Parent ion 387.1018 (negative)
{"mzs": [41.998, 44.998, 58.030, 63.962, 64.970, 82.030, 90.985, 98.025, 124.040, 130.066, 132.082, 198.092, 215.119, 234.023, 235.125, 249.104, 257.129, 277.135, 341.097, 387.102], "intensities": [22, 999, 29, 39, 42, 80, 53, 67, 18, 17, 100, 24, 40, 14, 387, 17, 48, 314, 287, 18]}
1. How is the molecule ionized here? [M+HCOO]-
2. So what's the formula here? C15H19FN2O4S
3. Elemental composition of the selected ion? C16H20FN2O6S-
4. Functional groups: amide, sulfone, benzene ring, aryl fluoride
5. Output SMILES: c1ccc(F)c(C2CCN(C(=O)CNC(C)=O)CCS2(=O)=O)c1
6. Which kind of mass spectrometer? Orbitrap ID-X, MSn scans merged into one pseudo-MS2
7. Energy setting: NCE 15/20/40/60 merged
